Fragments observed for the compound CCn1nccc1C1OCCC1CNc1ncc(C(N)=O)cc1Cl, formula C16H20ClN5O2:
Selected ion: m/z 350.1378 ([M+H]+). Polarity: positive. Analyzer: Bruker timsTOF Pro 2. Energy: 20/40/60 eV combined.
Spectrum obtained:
strong (>30%): 167.119 184.028
medium (5-30%): 167.001 121.077 179.119 350.138 111.995 333.111 137.108 139.006
weak (<5%): 149.107 94.065 81.045 155.001 136.100 109.076
Ion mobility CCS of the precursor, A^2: 169.2
